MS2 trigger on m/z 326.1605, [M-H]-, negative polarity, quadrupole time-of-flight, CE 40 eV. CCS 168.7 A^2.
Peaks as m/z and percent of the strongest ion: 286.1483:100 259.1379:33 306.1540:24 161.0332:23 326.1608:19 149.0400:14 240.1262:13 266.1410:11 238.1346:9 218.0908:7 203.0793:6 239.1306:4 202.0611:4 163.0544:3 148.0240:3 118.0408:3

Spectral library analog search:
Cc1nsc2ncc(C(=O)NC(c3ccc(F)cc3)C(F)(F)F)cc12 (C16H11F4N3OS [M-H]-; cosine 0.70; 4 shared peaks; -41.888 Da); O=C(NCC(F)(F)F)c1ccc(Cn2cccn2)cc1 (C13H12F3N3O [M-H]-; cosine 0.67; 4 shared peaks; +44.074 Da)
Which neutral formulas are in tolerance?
C15H20F3N5 (+2.1 ppm), C9H22FN7O5 (+3.5 ppm), C9H23ClFN9O (-6.2 ppm), C12H21N7O4 (+7.0 ppm); 27 CHNOPSFCl formulas within 10 ppm
Top-ranked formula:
C15H20F3N5
Detected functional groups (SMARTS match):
tertiary amine, piperidine, pyrazole, trifluoromethyl
Deduced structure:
FC(F)(F)c1cc(C2CCCN(CCCc3cn[nH]c3)C2)n[nH]1
